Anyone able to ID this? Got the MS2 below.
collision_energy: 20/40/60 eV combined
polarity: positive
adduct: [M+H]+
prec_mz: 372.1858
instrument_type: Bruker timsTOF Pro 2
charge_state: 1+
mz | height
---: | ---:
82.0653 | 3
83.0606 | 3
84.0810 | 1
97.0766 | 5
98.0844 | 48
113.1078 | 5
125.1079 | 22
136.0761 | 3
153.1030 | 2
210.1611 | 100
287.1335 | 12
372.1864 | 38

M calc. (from [M+H]+): 372.1858 - 1.0073 = 371.1785 Da
Of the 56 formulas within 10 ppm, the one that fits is C19H25N5OS (+1.5 ppm, RDBE 10).
The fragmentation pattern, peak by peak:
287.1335 C15H19N4S+, loss of C4H7NO
210.1611 C11H20N3O+, loss of C8H6N2S
125.1079 C7H13N2+, loss of C12H13N3OS
98.0844 C5H10N2+, loss of C14H16N3OS
97.0766 C5H9N2+, loss of C14H17N3OS
Answer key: N-cyclopropyl-2-{4-[(5-phenyl-1,3,4-thiadiazol-2-yl)methyl]piperazin-1-yl}propanamide (C19H25N5OS); SMILES CC(C(=O)NC1CC1)N1CCN(Cc2nnc(-c3ccccc3)s2)CC1
